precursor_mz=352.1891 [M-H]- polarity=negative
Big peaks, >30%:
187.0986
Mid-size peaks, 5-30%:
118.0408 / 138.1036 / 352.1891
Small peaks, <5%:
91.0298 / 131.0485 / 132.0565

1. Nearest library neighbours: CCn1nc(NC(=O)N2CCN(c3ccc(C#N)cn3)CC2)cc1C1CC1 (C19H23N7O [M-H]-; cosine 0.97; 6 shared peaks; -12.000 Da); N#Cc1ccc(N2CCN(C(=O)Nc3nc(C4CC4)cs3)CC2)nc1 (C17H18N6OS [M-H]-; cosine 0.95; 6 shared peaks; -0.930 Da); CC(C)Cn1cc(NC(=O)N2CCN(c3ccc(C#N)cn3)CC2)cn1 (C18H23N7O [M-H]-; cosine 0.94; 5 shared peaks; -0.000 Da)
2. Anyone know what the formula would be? C18H23N7O
3. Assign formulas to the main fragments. 187.0986 C10H11N4-; 138.1036 C7H12N3-; 118.0408 C6H4N3-
4. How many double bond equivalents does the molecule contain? 11
5. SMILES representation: CCCc1cc(NC(=O)N2CCN(c3ccc(C#N)cn3)CC2)n(C)n1
6. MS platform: Orbitrap ID-X
7. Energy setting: NCE 20/30/60 merged
